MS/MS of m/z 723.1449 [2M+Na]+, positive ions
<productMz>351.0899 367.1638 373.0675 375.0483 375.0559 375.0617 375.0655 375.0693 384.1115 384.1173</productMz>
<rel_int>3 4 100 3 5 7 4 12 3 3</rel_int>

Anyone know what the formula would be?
C15H15ClN4O4
Instrument:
Bruker timsTOF Pro 2
Which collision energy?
20/40/60 eV combined
